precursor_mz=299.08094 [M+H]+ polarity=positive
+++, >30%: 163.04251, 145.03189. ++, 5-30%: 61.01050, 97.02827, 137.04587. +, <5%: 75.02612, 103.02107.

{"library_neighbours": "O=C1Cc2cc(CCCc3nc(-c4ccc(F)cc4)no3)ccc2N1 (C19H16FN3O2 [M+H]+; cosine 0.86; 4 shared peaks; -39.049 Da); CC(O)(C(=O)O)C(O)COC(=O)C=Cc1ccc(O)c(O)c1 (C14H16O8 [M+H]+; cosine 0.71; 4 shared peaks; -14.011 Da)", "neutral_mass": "298.0736", "formula": "C11H14N4O4S", "fragments": "163.04251 C6H11O3S+, 145.03189 C6H9O2S+, 61.01050 C2H5S+", "class": "5-deoxy-5-thionucleosides", "smiles": "n1(C2OC(CSC)C(O)C2O)cnc2c(=O)nc[nH]c21", "name": "5'-Methylthioinosine", "instrument": "Orbitrap ID-X", "collision_energy": "NCE 15%"}
